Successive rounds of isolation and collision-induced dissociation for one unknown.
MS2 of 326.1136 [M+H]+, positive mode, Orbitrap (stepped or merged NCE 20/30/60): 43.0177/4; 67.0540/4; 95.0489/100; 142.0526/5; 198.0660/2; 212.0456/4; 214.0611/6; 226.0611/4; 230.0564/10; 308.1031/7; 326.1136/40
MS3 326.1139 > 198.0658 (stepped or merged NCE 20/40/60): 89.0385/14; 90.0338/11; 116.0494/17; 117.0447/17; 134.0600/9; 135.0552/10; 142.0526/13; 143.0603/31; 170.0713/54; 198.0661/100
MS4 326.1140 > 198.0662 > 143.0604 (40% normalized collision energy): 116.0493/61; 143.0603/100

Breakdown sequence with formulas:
C17H16N3O4+ -(C6H8O3)-> C11H8N3O+ -(C2HNO)-> C9H7N2+
{"formula": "C17H15N3O4", "smiles": "Cc1ccc(CC(=O)Nc2cccc(-n3ccc(C(=O)O)n3)c2)o1"}
